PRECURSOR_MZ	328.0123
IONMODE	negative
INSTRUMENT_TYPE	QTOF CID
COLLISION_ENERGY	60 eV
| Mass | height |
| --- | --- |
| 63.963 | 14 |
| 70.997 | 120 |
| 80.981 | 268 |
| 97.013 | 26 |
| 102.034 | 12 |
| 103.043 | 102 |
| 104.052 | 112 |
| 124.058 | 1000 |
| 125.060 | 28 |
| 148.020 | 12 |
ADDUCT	[M-H]-
NEUTRAL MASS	329.0192
PRECURSOR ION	C13H11FNO4S2-
FORMULA	C13H12FNO4S2
GROUPS	carboxylic acid, aniline nitrogen, sulfonamide, benzene ring, thiophene, aryl fluoride
SMILES	Cc1ccc(NS(=O)(=O)c2cc(C)c(C(=O)O)s2)c(F)c1
